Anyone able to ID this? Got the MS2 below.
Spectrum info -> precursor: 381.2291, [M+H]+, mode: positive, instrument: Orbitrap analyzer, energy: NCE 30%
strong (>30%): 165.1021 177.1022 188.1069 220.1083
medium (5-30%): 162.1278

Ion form [M+H]+; neutral M computed as 381.2291 - 1.0073 = 380.2218.
A 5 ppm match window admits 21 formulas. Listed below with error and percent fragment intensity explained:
C13H30FN8O2P +1.3 ppm, 64%
C19H29FN4O3 -1.4 ppm, 100%
C22H28N4O2 +1.6 ppm, 100%
Rather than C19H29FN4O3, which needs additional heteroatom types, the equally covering C22H28N4O2 is selected (+1.6 ppm, RDBE 11).
Candidate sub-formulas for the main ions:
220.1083 C11H14N3O2+, loss of C11H15N
188.1069 C12H14NO+, loss of C10H15N3O
177.1022 C10H13N2O+, loss of C12H16N2O
165.1021 C9H13N2O+, loss of C13H16N2O
162.1278 C11H16N+, loss of C11H13N3O2
ID: O=C(NCc1cccnc1N1CCOCC1)N1CCCC1Cc1ccccc1  FORMULA: C22H28N4O2
